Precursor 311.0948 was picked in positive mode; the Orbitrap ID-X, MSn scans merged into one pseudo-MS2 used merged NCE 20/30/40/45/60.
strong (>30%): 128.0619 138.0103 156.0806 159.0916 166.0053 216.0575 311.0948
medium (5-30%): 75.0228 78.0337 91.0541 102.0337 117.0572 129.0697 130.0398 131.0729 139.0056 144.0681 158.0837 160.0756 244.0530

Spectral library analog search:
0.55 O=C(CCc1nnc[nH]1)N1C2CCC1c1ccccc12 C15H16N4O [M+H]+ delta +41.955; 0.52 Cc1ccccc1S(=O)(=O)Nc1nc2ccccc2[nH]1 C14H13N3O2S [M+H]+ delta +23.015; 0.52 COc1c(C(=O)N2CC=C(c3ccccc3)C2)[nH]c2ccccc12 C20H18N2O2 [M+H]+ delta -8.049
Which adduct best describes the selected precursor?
[M+H]+
Which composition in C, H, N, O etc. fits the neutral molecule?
C18H15ClN2O
Major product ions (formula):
216.0575 C13H11ClN+; 166.0053 C8H5ClNO+; 156.0806 C11H10N+; 138.0103 C7H5ClN+; 75.0228 C6H3+
What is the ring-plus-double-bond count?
12
Give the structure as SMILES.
Clc1ccccc1NC(=O)C(c1ccccc1)n1cccc1
